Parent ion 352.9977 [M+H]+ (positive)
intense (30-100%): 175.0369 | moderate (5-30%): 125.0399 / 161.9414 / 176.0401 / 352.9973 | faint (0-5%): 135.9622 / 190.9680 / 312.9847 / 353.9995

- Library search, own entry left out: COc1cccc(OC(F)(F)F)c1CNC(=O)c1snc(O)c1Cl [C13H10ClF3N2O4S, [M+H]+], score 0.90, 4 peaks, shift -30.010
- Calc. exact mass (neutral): 351.9896
- Formula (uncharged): C12H8ClF3N2O3S
- What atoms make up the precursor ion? C12H9ClF3N2O3S+
- Main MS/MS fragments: 312.9847 C12H7ClFN2O3S+; 190.9680 C5H4ClN2O2S+; 175.0369 C8H6F3O+; 161.9414 C4HClNO2S+; 125.0399 C7H6FO+
- Name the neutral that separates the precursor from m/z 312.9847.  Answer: F2H2
- Inferred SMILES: O=C(NCc1ccc(OC(F)F)c(F)c1)c1snc(O)c1Cl
- Which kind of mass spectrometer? Bruker timsTOF Pro 2
- Collision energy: 20 eV
- CCS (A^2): 250.9
